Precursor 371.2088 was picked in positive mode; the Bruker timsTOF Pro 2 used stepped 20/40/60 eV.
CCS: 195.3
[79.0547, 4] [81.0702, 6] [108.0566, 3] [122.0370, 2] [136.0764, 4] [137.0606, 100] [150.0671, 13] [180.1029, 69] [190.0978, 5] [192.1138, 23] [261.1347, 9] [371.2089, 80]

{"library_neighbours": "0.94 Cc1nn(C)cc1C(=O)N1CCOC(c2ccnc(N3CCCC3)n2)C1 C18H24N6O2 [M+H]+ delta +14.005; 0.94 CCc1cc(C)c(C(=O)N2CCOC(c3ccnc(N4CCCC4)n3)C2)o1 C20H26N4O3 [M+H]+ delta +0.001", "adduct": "[M+H]+", "formula": "C20H26N4O3", "smiles": "CCc1oc(C(=O)N2CCOC(c3ccnc(N4CCCC4)n3)C2)cc1C", "name": "4-(5-ethyl-4-methylfuran-2-carbonyl)-2-[2-(pyrrolidin-1-yl)pyrimidin-4-yl]morpholine"}
